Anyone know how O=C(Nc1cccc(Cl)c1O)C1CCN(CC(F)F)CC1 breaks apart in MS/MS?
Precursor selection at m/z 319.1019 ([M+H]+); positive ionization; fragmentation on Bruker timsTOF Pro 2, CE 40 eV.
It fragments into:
67.0530:16 92.0310:11 92.0400:13 93.0590:13 107.0745:8 108.0822:16 118.0641:27 138.0723:13 146.0753:10 148.0938:69 148.0979:23 148.1074:15 158.0779:31 158.0832:18 176.0883:100
CCS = 169.2
